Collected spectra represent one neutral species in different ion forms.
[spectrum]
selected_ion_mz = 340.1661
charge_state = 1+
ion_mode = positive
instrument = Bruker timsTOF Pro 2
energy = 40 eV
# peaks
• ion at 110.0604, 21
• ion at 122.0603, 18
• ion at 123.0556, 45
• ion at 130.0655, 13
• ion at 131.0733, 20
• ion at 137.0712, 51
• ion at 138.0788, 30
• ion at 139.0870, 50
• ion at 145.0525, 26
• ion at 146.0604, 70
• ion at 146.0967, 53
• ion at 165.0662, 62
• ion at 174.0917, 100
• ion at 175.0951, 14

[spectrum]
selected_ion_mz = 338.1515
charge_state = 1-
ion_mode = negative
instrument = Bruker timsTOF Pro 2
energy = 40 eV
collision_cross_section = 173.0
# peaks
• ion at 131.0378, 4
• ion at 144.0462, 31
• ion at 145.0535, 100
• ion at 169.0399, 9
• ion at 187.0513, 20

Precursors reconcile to 339.1588 from 340.1661 as [M+H]+; 339.1588 from 338.1515 as [M-H]-.
Anyone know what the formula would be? C19H21N3O3
Determine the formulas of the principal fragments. from the [M+H]+ precursor, 174.0917 C11H12NO+; 165.0662 C8H9N2O2+; 146.0967 C10H12N+; 146.0604 C9H8NO+; 137.0712 C7H9N2O+
Please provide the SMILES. CCOc1cccc2[nH]cc(CC(=O)NCc3ccncc3OC)c12
